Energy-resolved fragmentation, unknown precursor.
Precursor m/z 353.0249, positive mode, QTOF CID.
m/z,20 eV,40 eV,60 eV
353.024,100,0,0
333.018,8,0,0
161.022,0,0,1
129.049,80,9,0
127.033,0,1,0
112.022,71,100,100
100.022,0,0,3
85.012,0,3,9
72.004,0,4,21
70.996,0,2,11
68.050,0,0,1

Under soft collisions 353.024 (C12H12F3N2O3S2+) leads; under hard collisions 112.022 (C5H6NS+) leads.
Question: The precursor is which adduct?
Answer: [M+H]+
Question: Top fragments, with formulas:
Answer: 129.049 C5H9N2S+; 112.022 C5H6NS+
Question: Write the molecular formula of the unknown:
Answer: C12H11F3N2O3S2
Question: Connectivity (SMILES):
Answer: Cc1csc(CNS(=O)(=O)c2cc(C(F)(F)F)ccc2O)n1
Question: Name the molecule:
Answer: 2-hydroxy-N-[(4-methyl-1,3-thiazol-2-yl)methyl]-5-(trifluoromethyl)benzene-1-sulfonamide
